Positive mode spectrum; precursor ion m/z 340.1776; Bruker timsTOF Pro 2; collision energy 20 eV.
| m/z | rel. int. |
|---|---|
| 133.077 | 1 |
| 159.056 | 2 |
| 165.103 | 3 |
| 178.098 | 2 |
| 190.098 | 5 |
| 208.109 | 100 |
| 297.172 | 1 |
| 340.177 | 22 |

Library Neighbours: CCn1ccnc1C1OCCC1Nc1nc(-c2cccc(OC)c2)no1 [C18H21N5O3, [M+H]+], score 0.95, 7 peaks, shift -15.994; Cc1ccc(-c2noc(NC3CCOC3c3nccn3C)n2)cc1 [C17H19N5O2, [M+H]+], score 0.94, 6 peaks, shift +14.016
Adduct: [M+H]+
Formula: C18H21N5O2
Fragments: 190.098 C10H12N3O+
Rdbe: 11
Groups: benzene ring; imidazole
Smiles: CCn1ccnc1C1OCCC1Nc1nc(-c2ccc(C)cc2)no1
